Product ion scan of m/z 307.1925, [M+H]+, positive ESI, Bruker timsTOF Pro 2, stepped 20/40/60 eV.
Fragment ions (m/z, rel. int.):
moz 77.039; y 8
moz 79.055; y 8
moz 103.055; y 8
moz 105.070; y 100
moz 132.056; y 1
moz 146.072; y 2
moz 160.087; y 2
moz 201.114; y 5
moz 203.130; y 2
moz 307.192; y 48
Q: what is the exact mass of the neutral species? 306.1844. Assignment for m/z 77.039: C6H5+. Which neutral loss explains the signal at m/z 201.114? C8H10. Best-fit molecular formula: C19H22N4. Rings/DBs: 11. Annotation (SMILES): Cc1ccc(CN2CCCN(c3ncccc3C#N)CC2)cc1.
